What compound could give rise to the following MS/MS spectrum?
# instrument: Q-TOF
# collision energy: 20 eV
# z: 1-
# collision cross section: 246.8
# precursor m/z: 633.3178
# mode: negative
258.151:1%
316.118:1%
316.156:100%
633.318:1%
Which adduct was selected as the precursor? [2M-H]-. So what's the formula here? C18H23NO4. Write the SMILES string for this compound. CC1=CCC(C)(C(=O)Nc2ccc(OCC(=O)O)cc2C)CC1. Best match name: 2-[4-(1,4-dimethylcyclohex-3-ene-1-amido)-3-methylphenoxy]acetic acid.
